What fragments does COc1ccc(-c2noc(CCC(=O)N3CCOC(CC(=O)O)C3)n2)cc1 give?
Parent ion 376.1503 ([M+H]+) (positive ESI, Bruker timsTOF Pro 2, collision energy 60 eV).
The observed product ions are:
70.0288 | 6% <C3H4NO+>
82.0653 | 7% <C5H8N+>
84.0441 | 8% <C4H6NO+>
85.0283 | 100% <C4H5O2+>
86.0599 | 39% <C4H8NO+>
88.0389 | 34% <C3H6NO2+>
98.0604 | 24% <C5H8NO+>
100.0763 | 4% <C5H10NO+>
110.0607 | 6% <C6H8NO+>
116.0707 | 4% <C5H10NO2+>
126.0548 | 40% <C6H8NO2+>
128.0713 | 14% <C6H10NO2+>
130.0500 | 9% <C5H8NO3+>
140.0710 | 11% <C7H10NO2+>
168.0654 | 5% <C8H10NO3+>
200.0920 | 9% <C9H14NO4+>
